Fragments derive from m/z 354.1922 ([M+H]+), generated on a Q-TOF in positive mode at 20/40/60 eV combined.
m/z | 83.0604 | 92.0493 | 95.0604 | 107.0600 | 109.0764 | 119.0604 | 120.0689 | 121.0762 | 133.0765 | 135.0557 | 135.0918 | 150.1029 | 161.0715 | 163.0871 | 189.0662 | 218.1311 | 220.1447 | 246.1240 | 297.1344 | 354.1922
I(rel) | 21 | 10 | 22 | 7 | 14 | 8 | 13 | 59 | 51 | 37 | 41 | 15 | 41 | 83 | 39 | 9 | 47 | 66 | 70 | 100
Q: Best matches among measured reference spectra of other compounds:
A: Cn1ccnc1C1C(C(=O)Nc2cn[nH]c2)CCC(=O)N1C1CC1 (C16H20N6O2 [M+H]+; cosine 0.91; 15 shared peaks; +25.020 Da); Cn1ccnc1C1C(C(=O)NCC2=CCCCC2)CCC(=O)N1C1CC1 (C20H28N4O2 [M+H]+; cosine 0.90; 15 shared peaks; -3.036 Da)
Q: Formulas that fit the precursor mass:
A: C19H23N5O2 (-0.7 ppm), C14H29FN3O4P (-8.6 ppm), C15H29ClFN3O3 (-9.1 ppm), C16H26F3NO4 (+10.0 ppm); 31 CHNOPSFCl formulas within 10 ppm
Q: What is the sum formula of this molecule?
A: C19H23N5O2
Q: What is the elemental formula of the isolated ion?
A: C19H24N5O2+
Q: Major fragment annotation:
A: 297.1344 C16H17N4O2+; 246.1240 C13H16N3O2+; 163.0871 C9H11N2O+
Q: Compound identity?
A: (2S,3S)-1-cyclopropyl-2-(1-methyl-1H-imidazol-2-yl)-N-(2-methylpyridin-3-yl)-6-oxopiperidine-3-carboxamide
Q: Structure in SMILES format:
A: c1cn(C)c(C2C(C(=O)Nc3cccnc3C)CCC(=O)N2C2CC2)n1
